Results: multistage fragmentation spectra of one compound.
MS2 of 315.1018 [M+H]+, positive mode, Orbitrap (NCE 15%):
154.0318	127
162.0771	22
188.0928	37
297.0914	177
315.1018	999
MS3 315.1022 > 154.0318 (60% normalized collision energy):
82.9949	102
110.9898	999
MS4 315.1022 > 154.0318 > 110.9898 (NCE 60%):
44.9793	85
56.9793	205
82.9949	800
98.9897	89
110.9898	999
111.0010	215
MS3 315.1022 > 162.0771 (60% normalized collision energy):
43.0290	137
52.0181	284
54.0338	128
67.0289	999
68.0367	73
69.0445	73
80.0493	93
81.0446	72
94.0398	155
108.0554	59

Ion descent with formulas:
C14H15N6OS+ -(C7H7N5)-> C7H8NOS+ -(C2H5N)-> C5H3OS+
C14H15N6OS+ -(C7H7NOS)-> C7H8N5+
Molecular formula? C14H14N6OS. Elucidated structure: O=C(NCCNc1ccc(-n2cccn2)nn1)c1cccs1.
